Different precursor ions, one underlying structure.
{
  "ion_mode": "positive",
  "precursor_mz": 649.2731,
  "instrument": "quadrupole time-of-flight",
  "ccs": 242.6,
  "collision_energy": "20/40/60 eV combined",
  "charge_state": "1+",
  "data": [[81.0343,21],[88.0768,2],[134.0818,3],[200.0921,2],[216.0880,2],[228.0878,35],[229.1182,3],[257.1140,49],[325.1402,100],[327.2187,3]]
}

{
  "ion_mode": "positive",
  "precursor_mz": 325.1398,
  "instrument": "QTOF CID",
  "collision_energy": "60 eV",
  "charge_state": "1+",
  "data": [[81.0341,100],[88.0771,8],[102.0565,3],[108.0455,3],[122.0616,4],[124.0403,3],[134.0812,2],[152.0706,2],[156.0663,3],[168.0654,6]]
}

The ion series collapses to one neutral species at 324.1329 from 649.2731 as [2M+H]+, 324.1325 from 325.1398 as [M+H]+.
Q: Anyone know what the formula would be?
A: C15H20N2O6
Q: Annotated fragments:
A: from the [M+H]+ precursor, 156.0663 C7H10NO3+, 122.0616 C7H8NO+, 102.0565 C4H8NO2+, 88.0771 C4H10NO+, 81.0341 C5H5O+
Q: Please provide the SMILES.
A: COCCN(CC(=O)O)C(=O)C1CC(=O)N(Cc2ccco2)C1
Q: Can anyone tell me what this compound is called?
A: 2-(1-{1-[(furan-2-yl)methyl]-5-oxopyrrolidin-3-yl}-N-(2-methoxyethyl)formamido)acetic acid
